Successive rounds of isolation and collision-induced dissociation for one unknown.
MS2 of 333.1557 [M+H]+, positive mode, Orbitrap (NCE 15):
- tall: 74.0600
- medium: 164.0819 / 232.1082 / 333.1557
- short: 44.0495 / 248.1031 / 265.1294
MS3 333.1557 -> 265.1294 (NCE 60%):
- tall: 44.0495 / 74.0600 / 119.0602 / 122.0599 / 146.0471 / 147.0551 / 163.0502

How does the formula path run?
C16H21N4O4+ -(C4H4O)-> C12H17N4O3+
1. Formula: C16H20N4O4
2. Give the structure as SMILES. COCC(N)C(=O)Nc1ccc(OCc2noc(C3CC3)n2)cc1
3. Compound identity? 2-amino-N-{4-[(5-cyclopropyl-1,2,4-oxadiazol-3-yl)methoxy]phenyl}-3-methoxypropanamide
